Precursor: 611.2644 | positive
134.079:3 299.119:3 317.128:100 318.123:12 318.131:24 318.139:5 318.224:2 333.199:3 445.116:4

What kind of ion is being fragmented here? [2M+Na]+. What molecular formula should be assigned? C15H19FN2O3. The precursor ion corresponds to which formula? C30H38F2N4NaO6+. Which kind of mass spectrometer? Bruker timsTOF Pro 2. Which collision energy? 40 eV. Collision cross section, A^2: 238.8.
